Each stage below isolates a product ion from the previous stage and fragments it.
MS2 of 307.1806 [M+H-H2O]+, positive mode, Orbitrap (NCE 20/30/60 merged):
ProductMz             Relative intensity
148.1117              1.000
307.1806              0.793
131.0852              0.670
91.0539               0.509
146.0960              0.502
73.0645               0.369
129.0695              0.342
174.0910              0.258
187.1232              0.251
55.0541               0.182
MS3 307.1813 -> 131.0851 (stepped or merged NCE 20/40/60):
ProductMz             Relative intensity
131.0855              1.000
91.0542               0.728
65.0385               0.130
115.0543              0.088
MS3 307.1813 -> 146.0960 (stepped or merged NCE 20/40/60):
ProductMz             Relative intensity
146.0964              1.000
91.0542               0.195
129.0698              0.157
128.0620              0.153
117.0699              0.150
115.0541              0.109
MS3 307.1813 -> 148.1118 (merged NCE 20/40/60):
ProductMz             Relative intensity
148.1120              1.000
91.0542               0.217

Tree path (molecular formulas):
C20H23N2O+ -(C10H12N2O)-> C10H11+
C20H23N2O+ -(C10H11NO)-> C10H12N+
C20H23N2O+ -(C10H9NO)-> C10H14N+
What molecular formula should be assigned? C20H24N2O2
Proposed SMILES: c1ccccc1C1CCN(C(=O)NCc2ccc(C(C)O)cc2)C1
